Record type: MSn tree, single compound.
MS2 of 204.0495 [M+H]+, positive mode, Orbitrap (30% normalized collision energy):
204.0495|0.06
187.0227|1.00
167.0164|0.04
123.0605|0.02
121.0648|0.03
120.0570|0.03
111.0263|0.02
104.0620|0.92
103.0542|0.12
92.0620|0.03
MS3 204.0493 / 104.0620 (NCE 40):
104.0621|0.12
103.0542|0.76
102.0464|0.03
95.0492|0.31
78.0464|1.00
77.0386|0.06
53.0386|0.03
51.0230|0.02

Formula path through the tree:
C8H11FNO2S+, minus FH3NO2S gives C8H8+
formula	C8H10FNO2S
smiles	NCCc1ccc(S(=O)(=O)F)cc1
